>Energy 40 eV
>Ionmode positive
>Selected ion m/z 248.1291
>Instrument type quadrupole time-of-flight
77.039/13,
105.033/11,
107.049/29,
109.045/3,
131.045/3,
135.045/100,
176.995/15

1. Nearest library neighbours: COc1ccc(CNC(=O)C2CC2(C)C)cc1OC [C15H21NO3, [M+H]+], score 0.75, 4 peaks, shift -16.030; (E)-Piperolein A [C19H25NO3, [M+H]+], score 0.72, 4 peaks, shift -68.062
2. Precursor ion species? [M+H-H2O]+
3. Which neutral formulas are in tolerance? C15H15N5 (-1.3 ppm), C14H19NO4 (+3.7 ppm), C9H20ClN5O2 (+6.9 ppm), C8H20N5O3P (+7.6 ppm), C14H20ClN3 (-8.2 ppm); 15 CHNOPSFCl formulas within 10 ppm
4. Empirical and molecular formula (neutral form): C14H19NO4
5. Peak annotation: 135.045 C8H7O2+, 107.049 C7H7O+, 105.033 C7H5O+, 77.039 C6H5+
6. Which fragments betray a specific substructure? 135.045 = methylenedioxybenzyl or methoxybenzoyl; 105.033 = benzoyl; 77.039 = phenyl
7. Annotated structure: c1cc(C(=O)NC(C(=O)O)C(C)(C)C)ccc1OC
